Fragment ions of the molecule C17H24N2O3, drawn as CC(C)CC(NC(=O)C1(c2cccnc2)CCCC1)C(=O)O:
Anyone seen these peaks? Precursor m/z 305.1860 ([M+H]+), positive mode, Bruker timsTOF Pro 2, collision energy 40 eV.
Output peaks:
146.0968 100
119.0732 21
92.0500 20
118.0655 13
192.1024 5
259.1819 4
117.0576 3
144.0816 3
